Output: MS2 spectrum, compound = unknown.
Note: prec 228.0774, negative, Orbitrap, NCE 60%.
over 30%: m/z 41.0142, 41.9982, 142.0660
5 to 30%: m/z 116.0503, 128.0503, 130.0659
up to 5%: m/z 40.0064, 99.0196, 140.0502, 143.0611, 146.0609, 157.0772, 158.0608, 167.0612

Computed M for [M-H]-: 228.0774 + 1.0073 = 229.0847
Entry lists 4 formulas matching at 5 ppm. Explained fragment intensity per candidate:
C9H15ClF3N +0.7 ppm, 0%
C7H12ClN7 +1.8 ppm, 47%
C12H11N3O2 -2.0 ppm, 100%
C7H11F4N3O +3.7 ppm, 61%
Under C12H11N3O2, m/z 142.0660 reads as C10H8N-; under C7H11F4N3O it has no valid formula.
The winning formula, C12H11N3O2, shows a -2.0 ppm deviation and RDBE 9.
Explaining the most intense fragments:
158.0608 C10H8NO-, loss of C2H2N2O
142.0660 C10H8N-, loss of C2H2N2O2
130.0659 C9H8N-, loss of C3H2N2O2
128.0503 C9H6N-, loss of C3H4N2O2
116.0503 C8H6N-, loss of C4H4N2O2
41.9982 CNO-, loss of C11H10N2O; cyanate
41.0142 CHN2-, loss of C11H9NO2
Assigned: (5R)-2-imino-5-(1H-indol-3-ylmethyl)-5H-1,3-oxazol-4-ol / C12H11N3O2 / NC1=NC(=O)C(Cc2c[nH]c3ccccc23)O1
Chemotaxonomic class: Indoles
Which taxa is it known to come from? Streptomyces griseus
